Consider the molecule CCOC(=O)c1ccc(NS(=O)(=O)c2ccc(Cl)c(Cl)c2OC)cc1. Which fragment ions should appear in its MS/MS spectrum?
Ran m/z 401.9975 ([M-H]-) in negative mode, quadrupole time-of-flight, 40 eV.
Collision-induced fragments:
abundant, over 30%	249.9843; 323.0137 [C15H12ClO4S-]
less abundant, 5 to 30%	214.0085; 259.0049; 287.0361; 314.9537; 373.9673 [C14H10Cl2NO5S-]; 401.9988 [C16H14Cl2NO5S-]
